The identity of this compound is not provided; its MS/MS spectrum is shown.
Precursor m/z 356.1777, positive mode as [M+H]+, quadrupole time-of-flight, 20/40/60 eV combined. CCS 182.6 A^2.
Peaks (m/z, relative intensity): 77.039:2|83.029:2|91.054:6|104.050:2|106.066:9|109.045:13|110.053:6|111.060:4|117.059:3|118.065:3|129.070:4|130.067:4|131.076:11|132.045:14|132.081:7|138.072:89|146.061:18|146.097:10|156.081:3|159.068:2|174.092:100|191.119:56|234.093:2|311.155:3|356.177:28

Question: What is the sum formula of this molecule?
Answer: C20H22FN3O2
Question: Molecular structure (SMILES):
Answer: Cc1cc(F)ccc1NCC(=O)NCc1cccc(NC(=O)C2CC2)c1
